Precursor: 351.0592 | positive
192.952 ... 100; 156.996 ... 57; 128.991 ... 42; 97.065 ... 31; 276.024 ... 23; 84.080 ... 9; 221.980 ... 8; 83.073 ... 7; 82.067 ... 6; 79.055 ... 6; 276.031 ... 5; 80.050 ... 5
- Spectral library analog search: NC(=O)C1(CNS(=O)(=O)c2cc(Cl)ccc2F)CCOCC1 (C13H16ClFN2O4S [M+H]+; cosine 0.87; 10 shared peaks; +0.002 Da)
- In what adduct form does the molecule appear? [M+H]+
- Exact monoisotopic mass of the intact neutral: 350.0503
- Possible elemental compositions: C11H15FN4O4S2 (+0.1 ppm), C10H15Cl2F3N4O2 (-1.4 ppm), C14H14F3O5P (-3.3 ppm), C13H16ClFN2O4S (+4.5 ppm), C16H13Cl2FN4 (+5.1 ppm); 137 CHNOPSFCl formulas within 10 ppm
- Top-ranked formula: C13H16ClFN2O4S
- Which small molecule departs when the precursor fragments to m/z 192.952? C7H14N2O2
- Key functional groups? amide, sulfonamide, benzene ring, aryl fluoride, aryl chloride
- Compound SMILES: O1CCC(CNS(=O)(=O)c2ccc(F)c(Cl)c2)(C(N)=O)CC1
- Instrument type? Bruker timsTOF Pro 2
- CE: 40 eV
- Collision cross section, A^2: 177.6
